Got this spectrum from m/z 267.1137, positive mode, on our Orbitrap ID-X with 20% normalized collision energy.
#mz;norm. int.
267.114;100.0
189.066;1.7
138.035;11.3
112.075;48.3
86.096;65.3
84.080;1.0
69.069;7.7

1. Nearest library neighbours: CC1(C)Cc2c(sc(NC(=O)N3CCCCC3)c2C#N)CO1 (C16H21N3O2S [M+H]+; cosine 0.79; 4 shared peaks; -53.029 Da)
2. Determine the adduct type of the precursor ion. [M+H]+
3. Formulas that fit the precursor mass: C10H20Cl2N4 (-0.3 ppm), C13H15FN2O3 (-0.9 ppm), C14H19O3P (-2.8 ppm); 10 CHNOPSFCl formulas within 5 ppm
4. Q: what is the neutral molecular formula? C13H15FN2O3
5. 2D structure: O=C(O)c1ccc(NC(=O)N2CCCCC2)c(F)c1
